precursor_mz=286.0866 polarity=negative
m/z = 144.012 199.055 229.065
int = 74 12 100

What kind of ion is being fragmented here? [M-H]-
Which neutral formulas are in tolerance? C11H17N3O4S (-0.4 ppm), C10H19ClFNO5 (+1.0 ppm), C9H11F2N7O2 (-1.2 ppm), C11H14F5NO2 (-2.1 ppm), C12H18FN3S2 (+4.4 ppm); 16 CHNOPSFCl formulas within 5 ppm
Formula: C11H17N3O4S
Write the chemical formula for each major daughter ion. 229.065 C9H13N2O3S-, 199.055 C8H11N2O2S-, 144.012 C5H6NO2S-
What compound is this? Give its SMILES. CNC(=O)c1cc(S(=O)(=O)N2CC(CO)C2)cn1C
Instrument: Orbitrap ID-X
CE: NCE 30
